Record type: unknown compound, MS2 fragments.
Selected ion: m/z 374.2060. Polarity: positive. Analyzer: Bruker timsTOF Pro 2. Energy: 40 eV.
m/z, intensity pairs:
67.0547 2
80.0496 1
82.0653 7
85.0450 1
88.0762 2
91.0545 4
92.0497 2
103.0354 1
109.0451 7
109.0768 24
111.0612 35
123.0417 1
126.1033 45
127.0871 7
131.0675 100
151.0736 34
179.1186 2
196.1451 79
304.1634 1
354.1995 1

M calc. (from [M+H]+): 374.2060 - 1.0073 = 373.1987 Da
Of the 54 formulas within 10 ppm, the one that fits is C18H26F3N3O2 (+2.7 ppm, RDBE 6).
Annotated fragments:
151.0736 C7H10F3+, loss of C11H17N3O2
131.0675 C7H9F2+, loss of C11H18FN3O2
127.0871 C6H11N2O+, loss of C12H16F3NO
126.1033 C6H12N3+, loss of C12H15F3O2
109.0451 C7H6F+, loss of C11H21F2N3O2
91.0545 C7H7+, loss of C11H20F3N3O2
82.0653 C5H8N+, loss of C13H19F3N2O2
The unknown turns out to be rac-4-[5-(propan-2-yl)-1,2,4-oxadiazol-3-yl]-1-[(1R,2R)-2-(trifluoromethyl)cyclohexanecarbonyl]piperidine; its formula is C18H26F3N3O2 and its SMILES is CC(C)c1nc(C2CCN(C(=O)C3CCCCC3C(F)(F)F)CC2)no1.
